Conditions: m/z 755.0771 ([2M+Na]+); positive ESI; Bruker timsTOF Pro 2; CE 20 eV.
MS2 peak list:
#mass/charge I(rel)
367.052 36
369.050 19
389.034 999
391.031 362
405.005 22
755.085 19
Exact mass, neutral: 366.0441. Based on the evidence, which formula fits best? C16H15ClN2O4S.
